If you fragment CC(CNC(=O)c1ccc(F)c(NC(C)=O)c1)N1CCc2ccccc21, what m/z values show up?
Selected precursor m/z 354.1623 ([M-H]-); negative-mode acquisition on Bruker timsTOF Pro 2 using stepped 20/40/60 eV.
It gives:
Mass:
116.0506, 118.0664, 131.0376, 132.0455, 187.0514, 215.0832, 334.1565, 354.1625
rel. int.:
7, 7, 5, 7, 7, 10, 100, 6
